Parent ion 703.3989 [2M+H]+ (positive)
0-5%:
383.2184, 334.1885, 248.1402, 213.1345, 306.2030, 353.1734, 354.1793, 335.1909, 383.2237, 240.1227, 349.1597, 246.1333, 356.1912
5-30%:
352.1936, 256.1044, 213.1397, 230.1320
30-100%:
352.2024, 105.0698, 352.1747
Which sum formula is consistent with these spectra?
C21H25N3O2
What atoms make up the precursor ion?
C42H51N6O4+
Major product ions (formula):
352.2024 C21H26N3O2+; 213.1397 C14H17N2+; 105.0698 C8H9+
Any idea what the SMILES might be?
Cc1ccccc1CN(Cc1ccccn1)C(=O)C1CCCCC(=O)N1
MS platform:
Bruker timsTOF Pro 2
Collision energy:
20/40/60 eV combined
CCS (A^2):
269.3
